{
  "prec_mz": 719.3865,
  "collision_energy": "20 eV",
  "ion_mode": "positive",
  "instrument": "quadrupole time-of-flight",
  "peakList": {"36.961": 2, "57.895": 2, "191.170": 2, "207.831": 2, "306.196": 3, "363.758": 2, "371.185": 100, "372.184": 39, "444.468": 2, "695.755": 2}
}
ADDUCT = [2M+Na]+
NEUTRAL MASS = 348.1984
FORMULA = C18H28N4OS
PRECURSOR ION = C36H56N8NaO2S2+
SMILES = CN(Cc1cccs1)C(=O)Nc1cc(C(C)(C)C)nn1C(C)(C)C
